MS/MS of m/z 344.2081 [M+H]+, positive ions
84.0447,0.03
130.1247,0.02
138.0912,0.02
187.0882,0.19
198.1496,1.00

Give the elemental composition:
C18H25N5O2
Annotate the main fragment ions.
198.1496 C11H20NO2+; 84.0447 C4H6NO+
Output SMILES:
c1cccc(-c2nnn(CCCC(=O)N3CCCC(CO)CC3)n2)c1
MS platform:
Bruker timsTOF Pro 2
Which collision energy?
40 eV
Collision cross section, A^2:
259.7
